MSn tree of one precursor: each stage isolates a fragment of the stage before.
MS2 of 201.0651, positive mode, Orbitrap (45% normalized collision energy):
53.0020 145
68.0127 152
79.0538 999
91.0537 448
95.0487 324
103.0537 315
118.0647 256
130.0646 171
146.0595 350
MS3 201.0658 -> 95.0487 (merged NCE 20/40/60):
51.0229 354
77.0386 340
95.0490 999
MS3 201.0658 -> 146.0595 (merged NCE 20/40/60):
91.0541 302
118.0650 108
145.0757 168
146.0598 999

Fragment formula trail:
C11H9N2O2+ -(C2HNO)-> C9H8NO+
Adduct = [M+H-H2O]+
Formula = C11H10N2O3
Smiles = Cc1ccc(-n2[nH]c(C(=O)O)cc2=O)cc1
